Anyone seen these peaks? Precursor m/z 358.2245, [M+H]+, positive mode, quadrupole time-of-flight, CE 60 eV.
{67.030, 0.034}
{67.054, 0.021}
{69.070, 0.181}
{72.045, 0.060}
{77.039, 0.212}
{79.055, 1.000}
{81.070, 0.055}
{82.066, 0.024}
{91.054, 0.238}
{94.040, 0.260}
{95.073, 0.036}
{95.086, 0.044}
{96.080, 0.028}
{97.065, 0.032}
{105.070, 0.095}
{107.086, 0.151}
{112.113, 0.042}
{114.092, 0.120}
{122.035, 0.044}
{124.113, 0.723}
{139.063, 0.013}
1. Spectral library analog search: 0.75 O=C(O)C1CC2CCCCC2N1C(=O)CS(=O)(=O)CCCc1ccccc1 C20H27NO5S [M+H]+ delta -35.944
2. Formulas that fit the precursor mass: C19H27N5O2 (+2.1 ppm), C17H32N3O3P (-2.5 ppm), C18H32ClN3O2 (-3.0 ppm), C11H31N7O4S (+3.9 ppm); 29 CHNOPSFCl formulas within 10 ppm
3. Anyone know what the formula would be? C19H27N5O2
4. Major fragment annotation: 124.113 C8H14N+, 94.040 C4H4N3+, 91.054 C7H7+, 79.055 C6H7+, 77.039 C6H5+
5. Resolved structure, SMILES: CC1CC(C(=O)N2CCC(NC(=O)c3nccnc3N)C23CCCC3)C1
